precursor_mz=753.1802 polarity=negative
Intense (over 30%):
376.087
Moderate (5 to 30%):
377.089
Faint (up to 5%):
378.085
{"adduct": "[2M-H]-", "neutral_mass": "377.0933", "formula": "C18H19NO6S", "instrument": "Bruker timsTOF Pro 2", "collision_energy": "20 eV", "ccs": "256.1"}
